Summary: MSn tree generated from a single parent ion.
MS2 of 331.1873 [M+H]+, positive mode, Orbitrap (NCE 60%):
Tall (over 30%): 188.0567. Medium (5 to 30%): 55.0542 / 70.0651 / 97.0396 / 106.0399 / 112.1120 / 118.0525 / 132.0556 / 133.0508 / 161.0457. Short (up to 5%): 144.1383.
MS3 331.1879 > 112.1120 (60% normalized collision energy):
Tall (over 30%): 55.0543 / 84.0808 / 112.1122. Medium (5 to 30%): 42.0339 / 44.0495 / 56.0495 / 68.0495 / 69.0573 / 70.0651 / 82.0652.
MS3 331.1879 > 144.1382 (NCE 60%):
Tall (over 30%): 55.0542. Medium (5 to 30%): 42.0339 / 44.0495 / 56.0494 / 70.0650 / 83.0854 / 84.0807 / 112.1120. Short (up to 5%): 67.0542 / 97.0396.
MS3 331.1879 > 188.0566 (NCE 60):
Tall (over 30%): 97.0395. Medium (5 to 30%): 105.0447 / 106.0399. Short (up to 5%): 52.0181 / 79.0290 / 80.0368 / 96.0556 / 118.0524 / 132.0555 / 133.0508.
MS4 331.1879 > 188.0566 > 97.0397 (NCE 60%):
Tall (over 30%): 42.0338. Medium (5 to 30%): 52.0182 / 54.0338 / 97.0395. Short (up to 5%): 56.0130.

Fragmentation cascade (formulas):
C16H23N6O2+ -(C9H9N5O2)-> C7H14N+
C16H23N6O2+ -(C8H5N5O)-> C8H18NO+
C16H23N6O2+ -(C8H17NO)-> C8H6N5O+ -(C4HN3)-> C4H5N2O+
FORMULA	C16H22N6O2
SMILES	C1CN(C(=O)Nc2cnn(-c3ncccn3)c2)CCC1(C)COC
